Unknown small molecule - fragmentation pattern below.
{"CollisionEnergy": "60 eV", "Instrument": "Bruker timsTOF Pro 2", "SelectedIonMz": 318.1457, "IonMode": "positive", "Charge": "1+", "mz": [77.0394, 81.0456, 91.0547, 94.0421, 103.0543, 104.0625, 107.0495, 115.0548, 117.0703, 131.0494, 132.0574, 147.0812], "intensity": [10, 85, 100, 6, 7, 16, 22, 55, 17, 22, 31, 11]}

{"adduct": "[M+H]+", "formula": "C16H19N3O4", "groups": "carboxylic acid, amide, methoxy, benzene ring, pyrazole", "smiles": "COc1cccc(C(C)(CC(=O)O)NC(=O)Cn2cccn2)c1"}
